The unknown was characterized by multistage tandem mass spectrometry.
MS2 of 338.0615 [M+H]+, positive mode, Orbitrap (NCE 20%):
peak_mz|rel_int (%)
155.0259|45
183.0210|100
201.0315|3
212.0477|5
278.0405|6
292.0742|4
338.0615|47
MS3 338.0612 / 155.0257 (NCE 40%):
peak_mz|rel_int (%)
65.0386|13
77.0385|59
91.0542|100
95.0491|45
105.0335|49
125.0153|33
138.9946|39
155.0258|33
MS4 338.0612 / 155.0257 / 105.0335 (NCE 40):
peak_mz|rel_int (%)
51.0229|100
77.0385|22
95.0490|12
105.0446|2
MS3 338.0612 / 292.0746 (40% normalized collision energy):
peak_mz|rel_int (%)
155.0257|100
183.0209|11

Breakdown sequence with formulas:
C16H17ClNO3S+, minus C8H9NO2S gives C8H8ClO+, minus CH3Cl gives C7H5O+
C16H17ClNO3S+, minus CH2S gives C15H15ClNO3+
FORMULA: C16H16ClNO3S
CLASS: Carboxylic acids and derivatives / Amino acids, peptides, and analogues
NAME: clopidogrel thiolactone
SMILES: COC(=O)C(c1ccccc1Cl)N1CCC2SC(=O)C=C2C1
